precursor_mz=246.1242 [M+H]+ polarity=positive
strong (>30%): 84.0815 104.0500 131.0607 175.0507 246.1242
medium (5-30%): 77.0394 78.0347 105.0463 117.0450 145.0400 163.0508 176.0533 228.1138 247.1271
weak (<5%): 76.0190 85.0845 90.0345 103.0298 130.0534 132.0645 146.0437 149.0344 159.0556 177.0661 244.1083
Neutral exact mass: 245.1164. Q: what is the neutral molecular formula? C13H15N3O2. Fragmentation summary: 175.0507 C9H7N2O2+; 163.0508 C8H7N2O2+; 145.0400 C8H5N2O+; 131.0607 C8H7N2+; 84.0815 C5H10N+. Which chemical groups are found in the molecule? carboxylic acid; tertiary amine; pyridine; pyrrolidine; imidazole. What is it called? 2-(pyrrolidin-1-ylmethyl)imidazo[1,2-a]pyridine-8-carboxylic acid. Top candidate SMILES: O=C(O)c1cccn2cc(CN3CCCC3)nc12. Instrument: Bruker timsTOF Pro 2. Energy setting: stepped 20/40/60 eV. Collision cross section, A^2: 154.8.
